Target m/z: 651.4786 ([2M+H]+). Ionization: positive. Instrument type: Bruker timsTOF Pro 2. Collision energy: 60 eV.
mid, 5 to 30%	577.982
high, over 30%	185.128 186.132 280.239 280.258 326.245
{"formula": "C17H31N3O3", "groups": "carboxylic acid; amide; tertiary amine; piperazine", "smiles": "CCC(C(=O)O)N1CCN(CC(=O)NC2CCCC(C)C2)CC1", "name": "2-(4-{[(3-methylcyclohexyl)carbamoyl]methyl}piperazin-1-yl)butanoic acid"}
